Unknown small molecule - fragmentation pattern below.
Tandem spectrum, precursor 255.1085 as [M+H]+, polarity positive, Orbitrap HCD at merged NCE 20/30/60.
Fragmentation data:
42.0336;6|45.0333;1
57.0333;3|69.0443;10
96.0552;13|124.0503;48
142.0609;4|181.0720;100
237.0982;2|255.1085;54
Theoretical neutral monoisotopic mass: 254.1015. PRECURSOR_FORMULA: C10H15N4O4+. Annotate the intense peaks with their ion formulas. 181.0720 C7H9N4O2+. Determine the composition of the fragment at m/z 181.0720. C7H9N4O2+. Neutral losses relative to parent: C3H6O2 (C3H6O2 (methyl acetate or propionic acid)) to 181.0720. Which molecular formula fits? C10H14N4O4. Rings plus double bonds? 6. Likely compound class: Imidazopyrimidines / Purines and purine derivatives. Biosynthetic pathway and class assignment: Alkaloids / Pseudoalkaloids. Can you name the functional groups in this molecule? alcohol; imidazole; pyrimidine. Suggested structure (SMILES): Cn1c(=O)c2c(ncn2CC(O)CO)n(C)c1=O. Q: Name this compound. dyphylline. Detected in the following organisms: Haplophyllum tuberculatum, Haplophyllum patavinum.
